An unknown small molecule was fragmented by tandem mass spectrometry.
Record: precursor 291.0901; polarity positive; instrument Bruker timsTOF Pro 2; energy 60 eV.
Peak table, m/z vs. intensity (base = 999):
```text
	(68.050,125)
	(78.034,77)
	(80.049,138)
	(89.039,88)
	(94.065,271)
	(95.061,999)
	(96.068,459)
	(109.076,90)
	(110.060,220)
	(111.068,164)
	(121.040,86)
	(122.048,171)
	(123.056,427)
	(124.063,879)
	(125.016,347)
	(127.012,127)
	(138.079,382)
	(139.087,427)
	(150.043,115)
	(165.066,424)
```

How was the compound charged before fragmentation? [M+H]+. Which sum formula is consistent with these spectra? C15H15ClN2O2. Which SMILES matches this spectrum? Cc1cc(=O)n(C)cc1NC(=O)Cc1cccc(Cl)c1.
